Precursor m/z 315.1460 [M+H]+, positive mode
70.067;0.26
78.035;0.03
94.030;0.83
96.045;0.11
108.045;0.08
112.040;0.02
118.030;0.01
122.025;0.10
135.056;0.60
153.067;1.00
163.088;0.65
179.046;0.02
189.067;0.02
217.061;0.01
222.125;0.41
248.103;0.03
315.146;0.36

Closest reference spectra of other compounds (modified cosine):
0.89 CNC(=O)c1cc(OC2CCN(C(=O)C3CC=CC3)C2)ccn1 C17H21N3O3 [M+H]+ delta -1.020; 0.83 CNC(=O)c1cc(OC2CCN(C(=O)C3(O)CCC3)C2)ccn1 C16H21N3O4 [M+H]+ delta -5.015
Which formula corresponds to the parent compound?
C16H18N4O3
Functional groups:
amide; pyridine; pyrrolidine
Please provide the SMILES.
CNC(=O)c1cc(OC2CCN(C(=O)c3ccc[nH]3)C2)ccn1
Instrument:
Bruker timsTOF Pro 2
Collision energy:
stepped 20/40/60 eV
